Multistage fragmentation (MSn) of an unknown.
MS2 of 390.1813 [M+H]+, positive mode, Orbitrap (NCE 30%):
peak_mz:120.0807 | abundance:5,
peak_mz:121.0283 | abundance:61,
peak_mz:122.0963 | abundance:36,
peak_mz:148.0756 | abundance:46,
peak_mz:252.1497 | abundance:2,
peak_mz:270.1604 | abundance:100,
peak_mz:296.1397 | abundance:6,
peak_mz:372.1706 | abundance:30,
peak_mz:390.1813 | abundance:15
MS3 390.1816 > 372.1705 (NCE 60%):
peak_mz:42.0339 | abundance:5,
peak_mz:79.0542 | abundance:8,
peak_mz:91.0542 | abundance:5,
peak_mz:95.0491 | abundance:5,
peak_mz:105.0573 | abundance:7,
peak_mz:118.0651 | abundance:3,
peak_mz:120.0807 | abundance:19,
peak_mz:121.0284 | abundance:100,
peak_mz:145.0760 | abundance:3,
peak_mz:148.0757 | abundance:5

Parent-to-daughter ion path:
C23H24N3O3+ -(H2O)-> C23H22N3O2+
{"formula": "C23H23N3O3", "smiles": "Cc1ccc(NC(=O)c2cccc(N(C)C)c2)cc1NC(=O)c1ccc(O)cc1"}
